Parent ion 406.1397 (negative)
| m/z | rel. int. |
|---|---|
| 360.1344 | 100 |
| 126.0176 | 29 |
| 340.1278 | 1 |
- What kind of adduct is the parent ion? [M+HCOO]-
- Determine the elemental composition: C16H19F4N3O2
- Assigned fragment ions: 360.1344 C16H18F4N3O2-, 126.0176 C3H3F3NO-
- Exam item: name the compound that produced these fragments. 3,3,3-trifluoro-N-{3-[4-(4-fluorophenyl)piperazin-1-yl]-3-oxopropyl}propanamide
- Proposed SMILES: O=C(CC(F)(F)F)NCCC(=O)N1CCN(c2ccc(F)cc2)CC1
- MS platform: Bruker timsTOF Pro 2
- Energy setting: 20 eV
- CCS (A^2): 191.0
